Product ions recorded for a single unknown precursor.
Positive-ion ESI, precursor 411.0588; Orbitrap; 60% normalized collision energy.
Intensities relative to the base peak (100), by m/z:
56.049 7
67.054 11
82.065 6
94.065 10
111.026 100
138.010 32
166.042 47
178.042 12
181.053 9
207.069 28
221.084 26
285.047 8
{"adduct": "[M+H]+", "neutral_mass": "410.0526", "precursor_ion": "C18H20ClN2O3S2+", "fragments": "221.084 C12H14ClN2+; 207.069 C11H12ClN2+; 181.053 C9H10ClN2+; 178.042 C10H9ClN+; 166.042 C9H9ClN+; 138.010 C7H5ClN+; 111.026 C6H7S+; 56.049 C3H6N+", "formula": "C18H19ClN2O3S2", "rdbe": "10", "groups": "lactam, tertiary amine, benzene ring, piperazine, thiophene, aryl chloride", "smiles": "O=C1CN(CCc2cccs2)C2CS(=O)(=O)CC2N1c1ccc(Cl)cc1"}
